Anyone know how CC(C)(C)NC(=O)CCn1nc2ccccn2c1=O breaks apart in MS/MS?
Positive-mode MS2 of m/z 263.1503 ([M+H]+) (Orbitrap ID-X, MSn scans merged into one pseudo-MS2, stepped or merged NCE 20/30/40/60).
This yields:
abundant:
190.061 136.050 93.045
less abundant:
263.150 207.088 148.050 96.044 94.052 67.042 66.034 57.070 56.049 55.018
low abundance:
189.077 111.055 80.049
